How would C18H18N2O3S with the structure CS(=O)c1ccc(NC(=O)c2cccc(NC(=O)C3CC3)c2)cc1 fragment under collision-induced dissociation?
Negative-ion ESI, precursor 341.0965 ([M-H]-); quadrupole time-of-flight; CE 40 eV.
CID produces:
134.024 11
138.002 6
159.069 8
160.077 3
165.997 72
226.074 3
252.055 3
258.046 8
268.032 7
285.034 12
294.101 22
326.074 100
CCS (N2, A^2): 192.3
